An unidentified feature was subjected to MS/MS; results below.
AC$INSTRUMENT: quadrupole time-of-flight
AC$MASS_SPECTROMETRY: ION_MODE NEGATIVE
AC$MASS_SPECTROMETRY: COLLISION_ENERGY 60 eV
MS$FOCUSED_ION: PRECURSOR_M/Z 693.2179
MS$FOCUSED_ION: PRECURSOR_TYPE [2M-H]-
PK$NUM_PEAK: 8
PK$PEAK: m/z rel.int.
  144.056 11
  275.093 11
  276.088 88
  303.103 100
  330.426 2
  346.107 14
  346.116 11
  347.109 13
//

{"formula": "C17H13N7O2", "smiles": "NC(=O)c1n[nH]c2ccc(NC(=O)c3ccc(-n4cnnc4)cc3)cc12"}
